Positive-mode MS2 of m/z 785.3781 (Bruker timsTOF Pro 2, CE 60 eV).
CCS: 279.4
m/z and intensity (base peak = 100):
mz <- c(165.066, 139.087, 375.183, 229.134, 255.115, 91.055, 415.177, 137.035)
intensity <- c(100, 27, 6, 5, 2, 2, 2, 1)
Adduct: [2M+H]+
Neutral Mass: 392.1848
Formula: C22H24N4O3
Smiles: CCn1ccc(=O)c(NC(=O)C2CCOC2c2cnn(Cc3ccccc3)c2)c1
